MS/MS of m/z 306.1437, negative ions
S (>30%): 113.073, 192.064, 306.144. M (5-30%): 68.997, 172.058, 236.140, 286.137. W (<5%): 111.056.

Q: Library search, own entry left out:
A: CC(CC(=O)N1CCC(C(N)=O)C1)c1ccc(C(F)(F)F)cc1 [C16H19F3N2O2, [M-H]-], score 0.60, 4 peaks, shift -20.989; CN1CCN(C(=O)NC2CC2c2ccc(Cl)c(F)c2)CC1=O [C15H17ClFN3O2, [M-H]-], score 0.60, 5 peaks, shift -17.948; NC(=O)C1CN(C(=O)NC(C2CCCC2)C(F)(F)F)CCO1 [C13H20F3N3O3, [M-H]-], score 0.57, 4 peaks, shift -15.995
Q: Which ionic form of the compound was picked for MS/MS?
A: [M-H]-
Q: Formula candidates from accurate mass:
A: C13H20F3N3O2 (+0.7 ppm), C11H25N5OS2 (+3.0 ppm), C11H19F6N3 (+8.7 ppm); 21 CHNOPSFCl formulas within 10 ppm
Q: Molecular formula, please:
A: C13H20F3N3O2
Q: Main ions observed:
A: 286.137 C13H18F2N3O2-; 236.140 C12H18N3O2-; 192.064 C8H9F3NO-; 172.058 C8H8F2NO-; 113.073 C5H9N2O-; 111.056 C5H7N2O-; 68.997 CF3-
Q: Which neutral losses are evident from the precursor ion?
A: FH (hydrogen fluoride) to 286.137
Q: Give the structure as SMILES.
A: CN1CCN(C(=O)NC(C2CCCC2)C(F)(F)F)CC1=O
Q: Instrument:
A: Bruker timsTOF Pro 2
Q: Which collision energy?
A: 20/40/60 eV combined
Q: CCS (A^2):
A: 166.5
